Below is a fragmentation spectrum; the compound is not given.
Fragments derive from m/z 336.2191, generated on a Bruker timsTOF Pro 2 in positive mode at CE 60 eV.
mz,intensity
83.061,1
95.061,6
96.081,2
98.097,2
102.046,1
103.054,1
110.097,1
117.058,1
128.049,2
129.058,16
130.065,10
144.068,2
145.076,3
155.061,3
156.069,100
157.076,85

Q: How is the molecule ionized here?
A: [M+H]+
Q: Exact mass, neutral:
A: 335.2110
Q: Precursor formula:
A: C20H26N5+
Q: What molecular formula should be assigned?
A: C20H25N5
Q: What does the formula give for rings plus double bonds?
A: 11
Q: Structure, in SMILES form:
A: CN1CCCC(CNc2ccnc3ccccc23)C1c1ccnn1C
Q: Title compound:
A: N-{[(2R,3S)-1-methyl-2-(1-methyl-1H-pyrazol-5-yl)piperidin-3-yl]methyl}quinolin-4-amine
